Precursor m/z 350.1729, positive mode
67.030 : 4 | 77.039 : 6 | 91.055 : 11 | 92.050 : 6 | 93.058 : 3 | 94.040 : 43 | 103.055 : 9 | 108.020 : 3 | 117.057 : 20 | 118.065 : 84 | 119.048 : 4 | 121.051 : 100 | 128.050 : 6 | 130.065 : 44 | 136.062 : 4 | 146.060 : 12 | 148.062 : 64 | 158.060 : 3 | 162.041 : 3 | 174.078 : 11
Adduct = [M+H]+
Neutral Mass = 349.1651
Formula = C18H19N7O
Smiles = O=C1CC(CNc2nccn3cnnc23)C(c2cccnc2)N1C1CC1
Name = (4S,5R)-1-cyclopropyl-5-(pyridin-3-yl)-4-[({[1,2,4]triazolo[4,3-a]pyrazin-8-yl}amino)methyl]pyrrolidin-2-one
Instrument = Bruker timsTOF Pro 2
Collision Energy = 60 eV
Ccs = 182.6
